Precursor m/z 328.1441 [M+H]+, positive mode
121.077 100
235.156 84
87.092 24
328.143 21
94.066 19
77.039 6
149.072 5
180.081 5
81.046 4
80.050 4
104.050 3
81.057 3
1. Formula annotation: C13H21N5O3S
2. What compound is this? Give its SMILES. CNS(=O)(=O)N1CCN(C(=O)C2CCc3cn[nH]c3C2)CC1
3. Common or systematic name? N-methyl-4-(4,5,6,7-tetrahydro-1H-indazole-6-carbonyl)piperazine-1-sulfonamide
4. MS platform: Bruker timsTOF Pro 2
5. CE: stepped 20/40/60 eV
6. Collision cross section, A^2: 165.3
